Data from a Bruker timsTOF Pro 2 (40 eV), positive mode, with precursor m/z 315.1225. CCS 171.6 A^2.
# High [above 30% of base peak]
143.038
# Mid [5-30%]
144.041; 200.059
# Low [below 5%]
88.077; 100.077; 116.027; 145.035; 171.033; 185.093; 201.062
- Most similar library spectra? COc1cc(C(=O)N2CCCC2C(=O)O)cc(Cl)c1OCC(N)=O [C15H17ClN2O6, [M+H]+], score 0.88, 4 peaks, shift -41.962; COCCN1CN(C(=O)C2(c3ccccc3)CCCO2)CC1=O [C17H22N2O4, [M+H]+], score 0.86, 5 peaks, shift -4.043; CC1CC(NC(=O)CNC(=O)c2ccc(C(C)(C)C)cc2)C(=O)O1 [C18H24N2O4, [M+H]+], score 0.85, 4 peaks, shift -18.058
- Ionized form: [M+H]+
- Exact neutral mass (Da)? 314.1146
- Neutral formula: C13H19ClN4O3
- What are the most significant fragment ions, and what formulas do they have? 200.059 C8H11ClN3O+, 171.033 C7H8ClN2O+, 143.038 C6H8ClN2+, 88.077 C4H10NO+
- Neutral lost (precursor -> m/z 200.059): C5H9NO2
- Give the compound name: 2-(4-chloro-3,5-dimethyl-1H-pyrazol-1-yl)-N-[2-(morpholin-4-yl)-2-oxoethyl]acetamide
- Output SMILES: Cc1nn(CC(=O)NCC(=O)N2CCOCC2)c(C)c1Cl
